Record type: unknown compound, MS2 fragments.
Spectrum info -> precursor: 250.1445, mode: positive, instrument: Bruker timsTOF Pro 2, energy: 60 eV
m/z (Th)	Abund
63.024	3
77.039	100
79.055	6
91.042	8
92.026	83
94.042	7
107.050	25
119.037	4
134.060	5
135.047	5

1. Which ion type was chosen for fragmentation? [M+H]+
2. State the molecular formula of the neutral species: C14H19NO3
3. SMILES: COc1cccc(C(=O)NC2COCC2(C)C)c1
